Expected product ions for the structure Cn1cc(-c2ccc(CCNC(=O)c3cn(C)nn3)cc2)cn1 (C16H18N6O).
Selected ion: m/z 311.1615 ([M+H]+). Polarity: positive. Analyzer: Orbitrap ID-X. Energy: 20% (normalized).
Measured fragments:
DOMINANT [>30%]: [185.107 240.137]
INTERMEDIATE [5-30%]: [311.161 224.118 238.134 212.118 265.145 252.113 255.161 209.108]
MINOR [<5%]: [197.107 283.156 207.092 84.044 82.029 226.134]
